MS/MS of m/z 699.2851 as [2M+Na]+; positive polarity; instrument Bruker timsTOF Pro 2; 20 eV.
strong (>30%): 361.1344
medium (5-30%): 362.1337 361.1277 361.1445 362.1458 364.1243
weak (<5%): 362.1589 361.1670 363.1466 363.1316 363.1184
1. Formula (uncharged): C17H23FN2O2S
2. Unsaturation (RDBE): 7
